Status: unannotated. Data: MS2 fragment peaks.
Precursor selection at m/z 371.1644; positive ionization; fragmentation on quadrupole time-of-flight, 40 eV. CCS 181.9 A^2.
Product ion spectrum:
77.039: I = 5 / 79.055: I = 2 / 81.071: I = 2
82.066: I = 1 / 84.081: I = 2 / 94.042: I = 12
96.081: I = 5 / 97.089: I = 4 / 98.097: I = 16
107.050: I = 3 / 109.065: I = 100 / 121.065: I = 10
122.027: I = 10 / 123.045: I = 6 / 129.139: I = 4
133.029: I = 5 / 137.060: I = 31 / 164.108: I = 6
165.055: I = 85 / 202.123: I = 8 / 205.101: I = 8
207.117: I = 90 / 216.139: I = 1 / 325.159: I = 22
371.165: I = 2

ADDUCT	[M+H]+
FORMULA	C17H26N2O5S
NAME	2-(3-methoxyphenyl)-2-{3-[(N-methylmethanesulfonamido)methyl]piperidin-1-yl}acetic acid
SMILES	COc1cccc(C(C(=O)O)N2CCCC(CN(C)S(C)(=O)=O)C2)c1
